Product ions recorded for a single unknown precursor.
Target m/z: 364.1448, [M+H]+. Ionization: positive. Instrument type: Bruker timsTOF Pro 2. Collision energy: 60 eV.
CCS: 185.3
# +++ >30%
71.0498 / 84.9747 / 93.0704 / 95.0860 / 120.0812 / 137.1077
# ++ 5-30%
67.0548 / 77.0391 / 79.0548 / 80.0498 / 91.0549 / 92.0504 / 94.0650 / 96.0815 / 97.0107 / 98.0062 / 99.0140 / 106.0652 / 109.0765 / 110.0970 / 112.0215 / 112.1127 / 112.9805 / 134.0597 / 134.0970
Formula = C16H21N5O3S
Smiles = O=C(NC1(c2noc(C3CCCO3)n2)CCCCCC1)c1csnn1
